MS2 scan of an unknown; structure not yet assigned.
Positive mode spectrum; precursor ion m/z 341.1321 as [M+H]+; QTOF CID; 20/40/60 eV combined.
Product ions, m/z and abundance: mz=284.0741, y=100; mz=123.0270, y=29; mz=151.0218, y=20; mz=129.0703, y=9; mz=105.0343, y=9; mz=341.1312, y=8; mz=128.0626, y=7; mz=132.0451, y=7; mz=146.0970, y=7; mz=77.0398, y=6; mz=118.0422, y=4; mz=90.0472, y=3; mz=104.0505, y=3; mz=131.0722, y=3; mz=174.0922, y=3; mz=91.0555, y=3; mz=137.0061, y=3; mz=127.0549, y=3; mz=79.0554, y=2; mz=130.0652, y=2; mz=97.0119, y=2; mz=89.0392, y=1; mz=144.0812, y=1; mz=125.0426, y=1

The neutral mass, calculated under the [M+H]+ assumption, is 341.1321 - 1.0073 = 340.1248 Da.
Of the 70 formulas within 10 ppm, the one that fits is C19H20N2O2S (+0.8 ppm, RDBE 11).
Identify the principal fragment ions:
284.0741 C16H14NO2S+, loss of C3H7N
151.0218 C8H7OS+, loss of C11H14N2O
132.0451 C8H6NO+, loss of C11H15NOS
123.0270 C7H7S+, loss of C12H14N2O2
105.0343 C7H5O+, loss of C12H16N2OS; benzoyl
Best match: O=C(NC1CC1)c1ccc(CNC(=O)c2sccc2C2CC2)cc1 [C19H20N2O2S]
